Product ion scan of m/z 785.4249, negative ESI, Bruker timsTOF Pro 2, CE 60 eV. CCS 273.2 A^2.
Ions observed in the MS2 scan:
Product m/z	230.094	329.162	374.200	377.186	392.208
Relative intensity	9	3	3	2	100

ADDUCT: [2M-H]-
FORMULA: C22H27N5O2
PRECURSOR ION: C44H53N10O4-
GROUPS: amide, aniline nitrogen, benzene ring, pyridine, pyrrolidine, pyrazole
SMILES: Cc1nc2c(c(C)c1CCC(=O)N1CCC(Nc3ccccc3)C1)c(=O)[nH]n2C
